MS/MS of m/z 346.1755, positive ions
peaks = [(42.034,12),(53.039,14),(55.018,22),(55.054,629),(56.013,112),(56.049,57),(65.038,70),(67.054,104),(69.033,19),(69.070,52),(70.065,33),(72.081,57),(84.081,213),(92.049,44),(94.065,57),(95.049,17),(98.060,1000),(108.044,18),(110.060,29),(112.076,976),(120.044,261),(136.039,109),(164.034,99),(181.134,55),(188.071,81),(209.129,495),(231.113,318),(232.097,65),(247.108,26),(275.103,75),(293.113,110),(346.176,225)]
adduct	[M+H]+
formula	C18H23N3O4
precursor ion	C18H24N3O4+
fragments	231.113 C13H15N2O2+; 209.129 C11H17N2O2+; 120.044 C7H6NO+; 112.076 C6H10NO+; 98.060 C5H8NO+; 84.081 C5H10N+; 56.013 C2H2NO+; 55.054 C4H7+
smiles	O=C(O)c1ccc(NC(=O)C2CCN(C(=O)N3CCCC3)CC2)cc1
instrument	Orbitrap ID-X, MSn scans merged into one pseudo-MS2
collision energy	merged NCE 20/30/40/60
